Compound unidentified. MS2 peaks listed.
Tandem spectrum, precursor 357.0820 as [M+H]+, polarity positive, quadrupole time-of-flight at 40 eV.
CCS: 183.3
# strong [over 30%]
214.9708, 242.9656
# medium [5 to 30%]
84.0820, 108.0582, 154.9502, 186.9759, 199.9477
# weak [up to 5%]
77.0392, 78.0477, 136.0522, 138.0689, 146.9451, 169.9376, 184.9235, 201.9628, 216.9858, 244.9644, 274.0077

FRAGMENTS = 242.9656 C9H8BrO3+; 214.9708 C8H8BrO2+; 201.9628 C7H7BrO2+; 199.9477 C7H5BrO2+; 186.9759 C7H8BrO+; 154.9502 C6H4Br+; 108.0582 C7H8O+; 84.0820 C5H10N+
DIAGNOSTIC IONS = 84.0820 = tetrahydropyridinium (piperidine type)
FORMULA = C15H21BrN2O3
GROUPS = amide; methoxy; secondary amine; benzene ring; piperidine; aryl bromide
SMILES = COc1cc(C(=O)N(C)C2CCNCC2)cc(OC)c1Br
NAME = 4-bromo-3,5-dimethoxy-N-methyl-N-(piperidin-4-yl)benzamide
